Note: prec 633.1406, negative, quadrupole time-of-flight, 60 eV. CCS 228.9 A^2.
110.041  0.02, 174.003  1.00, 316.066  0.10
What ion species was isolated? [2M-H]-
What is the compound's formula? C13H16FNO5S
Candidate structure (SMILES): O=C(O)C1(CNS(=O)(=O)c2ccc(F)cc2)CCOCC1
